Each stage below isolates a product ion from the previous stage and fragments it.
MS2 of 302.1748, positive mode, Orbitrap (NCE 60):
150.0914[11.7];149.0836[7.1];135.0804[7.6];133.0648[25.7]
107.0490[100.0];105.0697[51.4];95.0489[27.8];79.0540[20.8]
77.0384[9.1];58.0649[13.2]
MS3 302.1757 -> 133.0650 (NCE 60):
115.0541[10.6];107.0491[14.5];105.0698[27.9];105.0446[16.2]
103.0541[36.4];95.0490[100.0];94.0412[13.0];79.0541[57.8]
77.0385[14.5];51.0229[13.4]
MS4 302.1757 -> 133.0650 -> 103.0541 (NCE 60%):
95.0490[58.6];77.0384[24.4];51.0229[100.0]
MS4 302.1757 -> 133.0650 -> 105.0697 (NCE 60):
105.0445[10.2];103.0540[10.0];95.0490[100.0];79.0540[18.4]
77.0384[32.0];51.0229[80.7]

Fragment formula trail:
C18H24NO3+ -(C9H15NO2)-> C9H9O+ -(CH2O)-> C8H7+
C18H24NO3+ -(C9H15NO2)-> C9H9O+ -(CO)-> C8H9+
adduct: [M+H]+
formula: C18H23NO3
class: Benzenoids > Benzene and substituted derivatives > Phenylpropanes
name: isoxsuprine
smiles: CC(COc1ccccc1)NC(C)C(O)c1ccc(O)cc1
